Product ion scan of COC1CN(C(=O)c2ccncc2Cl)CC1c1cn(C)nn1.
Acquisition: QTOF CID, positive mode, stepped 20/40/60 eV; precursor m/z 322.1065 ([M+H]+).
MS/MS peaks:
mz intensity
76.0184 7
84.9840 21
94.0656 9
107.0609 10
111.9953 44
113.0027 26
114.0108 15
121.0764 8
122.0842 16
124.0759 9
126.0918 8
139.9904 72
141.9941 39
143.0028 7
213.0428 13
247.0510 9
290.0804 8
322.1071 100
Ion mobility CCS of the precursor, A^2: 168.7
